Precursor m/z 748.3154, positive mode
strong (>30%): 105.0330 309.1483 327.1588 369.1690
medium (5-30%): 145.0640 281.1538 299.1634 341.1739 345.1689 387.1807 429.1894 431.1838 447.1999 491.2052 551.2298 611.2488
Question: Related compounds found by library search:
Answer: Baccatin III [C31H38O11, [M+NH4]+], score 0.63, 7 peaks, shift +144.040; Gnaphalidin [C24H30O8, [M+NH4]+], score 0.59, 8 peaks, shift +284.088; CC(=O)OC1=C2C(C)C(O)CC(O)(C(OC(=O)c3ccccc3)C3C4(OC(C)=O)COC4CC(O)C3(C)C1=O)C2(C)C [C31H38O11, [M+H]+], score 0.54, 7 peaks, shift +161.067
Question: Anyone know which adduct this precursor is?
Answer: [M+NH4]+
Question: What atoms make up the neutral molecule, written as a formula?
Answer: C37H46O15
Question: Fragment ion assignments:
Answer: 611.2488 C33H39O11+, 105.0330 C7H5O+
Question: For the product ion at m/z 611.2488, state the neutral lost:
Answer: C4H11NO4
Question: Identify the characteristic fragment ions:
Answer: 105.0330 = benzoyl
Question: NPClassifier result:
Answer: Terpenoids / Diterpenoids
Question: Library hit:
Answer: Kansuinin A
Question: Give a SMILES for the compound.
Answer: C=C1C(OC(C)=O)C(OC(=O)c2ccccc2)C(OC(C)=O)C(C)(C)C2OC(O)(C(C)C2=O)C2(OC(C)=O)CC(C)C(OC(C)=O)C2C1OC(C)=O
Question: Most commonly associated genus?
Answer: Euphorbia
Question: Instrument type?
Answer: Orbitrap ID-X
Question: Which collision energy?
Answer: NCE 20%
